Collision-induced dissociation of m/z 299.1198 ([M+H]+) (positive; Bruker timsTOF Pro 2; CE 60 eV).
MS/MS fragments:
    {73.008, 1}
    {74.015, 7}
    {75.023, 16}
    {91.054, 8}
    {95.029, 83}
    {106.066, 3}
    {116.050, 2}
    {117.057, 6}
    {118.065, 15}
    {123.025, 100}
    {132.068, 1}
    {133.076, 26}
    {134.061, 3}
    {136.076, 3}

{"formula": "C17H15FN2O2", "smiles": "CC(=O)N1CCc2cc(NC(=O)c3ccccc3F)ccc21", "name": "N-(1-acetyl-2,3-dihydro-1H-indol-5-yl)-2-fluorobenzamide"}
